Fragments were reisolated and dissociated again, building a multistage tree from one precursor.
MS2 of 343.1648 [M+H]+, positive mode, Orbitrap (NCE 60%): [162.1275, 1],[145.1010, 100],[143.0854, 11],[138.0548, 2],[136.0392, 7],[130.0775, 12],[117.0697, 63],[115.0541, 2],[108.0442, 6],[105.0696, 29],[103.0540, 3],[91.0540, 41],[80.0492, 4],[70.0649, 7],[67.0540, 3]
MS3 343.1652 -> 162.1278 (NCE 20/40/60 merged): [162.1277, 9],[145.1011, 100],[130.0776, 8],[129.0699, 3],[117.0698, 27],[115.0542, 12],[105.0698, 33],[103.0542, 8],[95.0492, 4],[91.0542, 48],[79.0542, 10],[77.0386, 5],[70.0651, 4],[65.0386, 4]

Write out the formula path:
C19H23N2O4+ -(C8H7NO4)-> C11H16N+
Formula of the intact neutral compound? C19H22N2O4
What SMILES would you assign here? CC(O)(CCc1ccccc1)CNC(=O)Nc1ccc2c(c1)OCO2
